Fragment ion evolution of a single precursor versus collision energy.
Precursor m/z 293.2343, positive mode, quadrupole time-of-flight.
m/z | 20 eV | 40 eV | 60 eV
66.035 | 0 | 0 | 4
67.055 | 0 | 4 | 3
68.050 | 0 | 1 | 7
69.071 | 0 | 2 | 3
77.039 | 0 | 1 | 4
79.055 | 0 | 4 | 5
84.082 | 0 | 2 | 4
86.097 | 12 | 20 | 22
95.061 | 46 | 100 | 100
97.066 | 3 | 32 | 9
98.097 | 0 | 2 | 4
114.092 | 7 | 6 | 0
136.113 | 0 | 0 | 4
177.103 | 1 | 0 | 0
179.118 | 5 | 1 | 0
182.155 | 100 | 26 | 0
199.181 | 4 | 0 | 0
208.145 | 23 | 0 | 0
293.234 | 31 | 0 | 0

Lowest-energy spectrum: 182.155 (C11H20NO+) on top. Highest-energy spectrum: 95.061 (C5H7N2+) on top.
PRECURSOR_TYPE: [M+H]+
What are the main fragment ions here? 208.145 C11H18N3O+; 182.155 C11H20NO+; 97.066 C6H9O+; 95.061 C5H7N2+; 86.097 C5H12N+
Anyone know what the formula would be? C16H28N4O
Molecular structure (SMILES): Cc1n[nH]cc1CNCC1(N2CCCCC2)CCOCC1
